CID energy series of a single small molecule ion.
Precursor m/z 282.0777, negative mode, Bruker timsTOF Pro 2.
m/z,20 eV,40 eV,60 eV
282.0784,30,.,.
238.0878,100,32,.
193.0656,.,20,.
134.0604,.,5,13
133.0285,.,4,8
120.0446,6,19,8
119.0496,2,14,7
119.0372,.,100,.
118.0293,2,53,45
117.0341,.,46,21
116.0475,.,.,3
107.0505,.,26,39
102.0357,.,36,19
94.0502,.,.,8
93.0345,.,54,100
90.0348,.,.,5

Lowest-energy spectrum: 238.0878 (C15H12NO2-) on top. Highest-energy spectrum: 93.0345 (C6H5O-) on top.
1. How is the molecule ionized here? [M-H]-
2. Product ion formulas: 238.0878 C15H12NO2-, 193.0656 C14H9O-, 134.0604 C8H8NO-, 120.0446 C7H6NO-, 119.0496 C8H7O-, 118.0293 C7H4NO-, 117.0341 C8H5O-, 107.0505 C7H7O-
3. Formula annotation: C16H13NO4
4. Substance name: 3-[(2,3-dihydro-1-benzofuran-3-yl)carbamoyl]benzoic acid
5. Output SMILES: O=C(O)c1cccc(C(=O)NC2COc3ccccc32)c1
